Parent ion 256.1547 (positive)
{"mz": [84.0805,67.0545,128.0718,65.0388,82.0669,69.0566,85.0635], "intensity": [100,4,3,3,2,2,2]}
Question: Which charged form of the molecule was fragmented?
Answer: [M+H]+
Question: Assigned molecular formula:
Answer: C13H21NO4
Question: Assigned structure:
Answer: COC1(CC(=O)N2CCCCC2C(=O)O)CCC1
Question: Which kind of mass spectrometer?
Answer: Bruker timsTOF Pro 2
Question: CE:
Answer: 60 eV
Question: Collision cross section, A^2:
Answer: 155.4
